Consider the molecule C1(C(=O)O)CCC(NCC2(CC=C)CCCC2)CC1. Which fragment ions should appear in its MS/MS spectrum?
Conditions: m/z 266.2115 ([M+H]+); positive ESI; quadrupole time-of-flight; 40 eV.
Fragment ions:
big peaks, > 30 %: m/z 81.071 [C6H9+]
mid-size peaks, 5–30 %: m/z 77.039 [C6H5+], 79.055 [C6H7+]
small peaks, ≤ 5 %: m/z 95.086 [C7H11+], 109.066 [C7H9O+], 123.117 [C9H15+], 126.092 [C7H12NO+], 144.103 [C7H14NO2+]
Ion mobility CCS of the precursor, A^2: 163.1
